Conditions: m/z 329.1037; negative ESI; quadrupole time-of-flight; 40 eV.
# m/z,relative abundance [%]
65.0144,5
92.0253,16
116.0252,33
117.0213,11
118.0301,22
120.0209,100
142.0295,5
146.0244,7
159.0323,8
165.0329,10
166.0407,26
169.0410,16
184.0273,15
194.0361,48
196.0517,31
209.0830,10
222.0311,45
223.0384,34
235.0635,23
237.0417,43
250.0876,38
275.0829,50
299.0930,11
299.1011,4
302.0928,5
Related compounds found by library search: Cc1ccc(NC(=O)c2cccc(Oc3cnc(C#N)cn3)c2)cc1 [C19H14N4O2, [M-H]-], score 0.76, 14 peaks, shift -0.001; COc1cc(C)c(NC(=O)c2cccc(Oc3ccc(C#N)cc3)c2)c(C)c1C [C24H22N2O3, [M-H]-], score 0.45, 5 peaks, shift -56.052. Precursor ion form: [M-H]-. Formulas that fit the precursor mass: C9H20FN4O6P (+1.6 ppm), C19H14N4O2 (-2.1 ppm), C11H16ClFN8O (-3.0 ppm), C16H17F3O4 (+9.3 ppm); 69 CHNOPSFCl formulas within 10 ppm. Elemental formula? C19H14N4O2. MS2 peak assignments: 222.0311 C12H4N3O2-, 194.0361 C11H4N3O-, 120.0209 C5H2N3O-. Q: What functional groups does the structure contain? amide, nitrile, benzene ring. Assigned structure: N#Cc1cnc(Oc2cccc(C(=O)NCc3ccccc3)c2)cn1.
